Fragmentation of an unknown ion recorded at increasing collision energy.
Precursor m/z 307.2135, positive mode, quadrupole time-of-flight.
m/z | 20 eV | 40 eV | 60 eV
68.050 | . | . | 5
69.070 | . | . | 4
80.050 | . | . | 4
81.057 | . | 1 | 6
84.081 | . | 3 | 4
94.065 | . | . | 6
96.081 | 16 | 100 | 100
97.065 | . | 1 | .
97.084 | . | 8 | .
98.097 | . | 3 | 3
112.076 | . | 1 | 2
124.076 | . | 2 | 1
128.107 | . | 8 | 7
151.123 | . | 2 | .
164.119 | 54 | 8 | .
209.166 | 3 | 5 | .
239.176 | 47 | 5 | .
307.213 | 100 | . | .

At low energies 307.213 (C16H27N4O2+) dominates the spectrum; 96.081 (C6H10N+) does so at high energies.
1. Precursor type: [M+H]+
2. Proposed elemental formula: C16H26N4O2
3. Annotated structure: CC1CN(C(=O)CN2CCCC2Cn2cccn2)CC(C)O1
